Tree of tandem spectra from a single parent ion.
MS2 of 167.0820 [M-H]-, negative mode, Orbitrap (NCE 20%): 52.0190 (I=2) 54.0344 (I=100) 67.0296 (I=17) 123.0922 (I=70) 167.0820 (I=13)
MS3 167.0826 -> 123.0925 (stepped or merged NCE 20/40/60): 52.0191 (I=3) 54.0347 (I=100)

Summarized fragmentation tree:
C8H11N2O2- -(CO2)-> C7H11N2-
1. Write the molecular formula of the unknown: C8H12N2O2
2. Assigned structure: CC(C)c1cc(C(=O)O)n(C)n1
